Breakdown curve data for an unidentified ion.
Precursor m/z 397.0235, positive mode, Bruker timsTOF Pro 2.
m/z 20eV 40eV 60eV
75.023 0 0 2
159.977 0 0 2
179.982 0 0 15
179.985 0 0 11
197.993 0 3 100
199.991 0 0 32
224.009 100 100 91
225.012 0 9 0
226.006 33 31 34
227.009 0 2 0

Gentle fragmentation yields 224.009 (C8H6ClF3NO+) as the main ion, while stronger fragmentation makes 197.993 (C6H4ClF3NO+) the main ion.
1. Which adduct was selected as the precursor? [M+H]+
2. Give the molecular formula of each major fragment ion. 224.009 C8H6ClF3NO+; 197.993 C6H4ClF3NO+; 179.982 C6H2ClF3N+
3. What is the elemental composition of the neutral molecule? C14H12ClF3N2O4S
4. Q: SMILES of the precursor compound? NS(=O)(=O)c1ccc(OCCn2cc(C(F)(F)F)cc(Cl)c2=O)cc1
